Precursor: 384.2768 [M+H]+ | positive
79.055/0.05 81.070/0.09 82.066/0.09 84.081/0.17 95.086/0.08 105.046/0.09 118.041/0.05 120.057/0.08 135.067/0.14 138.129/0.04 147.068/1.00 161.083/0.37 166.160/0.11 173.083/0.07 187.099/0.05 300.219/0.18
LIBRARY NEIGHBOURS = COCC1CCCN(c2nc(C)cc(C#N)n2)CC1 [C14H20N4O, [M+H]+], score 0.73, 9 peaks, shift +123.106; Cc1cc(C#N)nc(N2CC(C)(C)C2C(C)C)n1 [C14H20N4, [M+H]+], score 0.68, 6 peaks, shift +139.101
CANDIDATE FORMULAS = C22H33N5O (+2.6 ppm), C16H35F2N5O3 (-3.3 ppm), C19H39F2NO2S (+6.7 ppm), C15H38N5O4P (+8.8 ppm); 20 CHNOPSFCl formulas within 10 ppm
FORMULA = C22H33N5O
GROUPS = amide; nitrile; piperidine; pyrimidine
SMILES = CCC(C)C(=O)N1CCC(C2CCCN(c3nc(C)cc(C#N)n3)CC2)CC1
NAME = 6-methyl-2-{4-[1-(2-methylbutanoyl)piperidin-4-yl]azepan-1-yl}pyrimidine-4-carbonitrile
INSTRUMENT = Bruker timsTOF Pro 2
COLLISION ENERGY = 60 eV
CCS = 190.4
